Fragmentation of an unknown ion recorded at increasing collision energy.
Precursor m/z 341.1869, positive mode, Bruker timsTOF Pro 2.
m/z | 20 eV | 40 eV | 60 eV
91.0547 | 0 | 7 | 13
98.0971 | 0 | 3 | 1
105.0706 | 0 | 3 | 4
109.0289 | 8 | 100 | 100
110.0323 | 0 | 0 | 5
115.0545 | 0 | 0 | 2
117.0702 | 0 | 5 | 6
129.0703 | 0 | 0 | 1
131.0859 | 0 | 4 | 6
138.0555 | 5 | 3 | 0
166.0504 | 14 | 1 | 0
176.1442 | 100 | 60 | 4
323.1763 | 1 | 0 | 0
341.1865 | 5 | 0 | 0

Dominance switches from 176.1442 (C12H18N+) to 109.0289 (C6H5O2+) across the collision energy range.
ADDUCT: [M+H]+
FRAGMENTS: 176.1442 C12H18N+; 166.0504 C8H8NO3+; 109.0289 C6H5O2+; 91.0547 C7H7+
FORMULA: C20H24N2O3
SMILES: c1ccc(C2CCCN(C(=O)CNC(=O)c3ccoc3C)CC2)cc1
